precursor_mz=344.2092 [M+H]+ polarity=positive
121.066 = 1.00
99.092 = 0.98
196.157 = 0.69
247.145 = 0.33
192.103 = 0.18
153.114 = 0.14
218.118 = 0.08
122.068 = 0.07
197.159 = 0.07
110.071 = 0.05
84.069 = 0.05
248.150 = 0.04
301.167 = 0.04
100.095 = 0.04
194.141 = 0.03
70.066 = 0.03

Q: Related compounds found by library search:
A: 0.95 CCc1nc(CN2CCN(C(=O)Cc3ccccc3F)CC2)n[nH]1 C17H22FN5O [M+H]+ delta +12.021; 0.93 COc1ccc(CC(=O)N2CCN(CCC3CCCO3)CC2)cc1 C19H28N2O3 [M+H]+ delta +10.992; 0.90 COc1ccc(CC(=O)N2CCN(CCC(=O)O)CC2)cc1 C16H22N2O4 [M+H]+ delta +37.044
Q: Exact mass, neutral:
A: 343.2008
Q: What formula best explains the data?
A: C18H25N5O2
Q: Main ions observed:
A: 247.145 C14H19N2O2+, 196.157 C9H18N5+, 192.103 C11H14NO2+, 121.066 C8H9O+, 99.092 C5H11N2+
Q: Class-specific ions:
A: 121.066 = methoxybenzyl
Q: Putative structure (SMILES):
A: CCc1nc(CN2CCN(C(=O)Cc3ccc(OC)cc3)CC2)n[nH]1
Q: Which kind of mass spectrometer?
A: Bruker timsTOF Pro 2
Q: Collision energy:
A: 40 eV
Q: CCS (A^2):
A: 185.7
